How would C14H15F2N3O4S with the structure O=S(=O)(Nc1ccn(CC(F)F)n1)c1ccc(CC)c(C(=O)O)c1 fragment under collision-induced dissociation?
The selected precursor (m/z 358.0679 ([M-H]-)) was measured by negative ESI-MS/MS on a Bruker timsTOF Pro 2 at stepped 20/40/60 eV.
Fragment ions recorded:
[81.0341,8]
[105.0716,9]
[146.0538,17]
[169.0331,100]
[250.0657,40]
[274.0669,6]
[294.0728,18]
[358.0677,30]
